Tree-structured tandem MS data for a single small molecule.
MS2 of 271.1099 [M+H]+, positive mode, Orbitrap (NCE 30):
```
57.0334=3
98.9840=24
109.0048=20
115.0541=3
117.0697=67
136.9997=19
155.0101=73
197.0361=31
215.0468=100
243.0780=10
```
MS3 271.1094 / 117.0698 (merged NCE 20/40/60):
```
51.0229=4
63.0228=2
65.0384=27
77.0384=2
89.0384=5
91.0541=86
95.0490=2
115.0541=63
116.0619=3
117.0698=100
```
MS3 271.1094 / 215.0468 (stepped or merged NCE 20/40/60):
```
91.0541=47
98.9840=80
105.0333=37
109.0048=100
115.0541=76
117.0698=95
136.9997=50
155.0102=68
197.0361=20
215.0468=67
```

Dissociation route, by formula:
C13H20O4P+, minus C4H11O4P gives C9H9+
C13H20O4P+, minus C4H8 gives C9H12O4P+
1. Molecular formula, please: C13H19O4P
2. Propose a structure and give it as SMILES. CCOP(=O)(OCC)C(C)C(=O)c1ccccc1
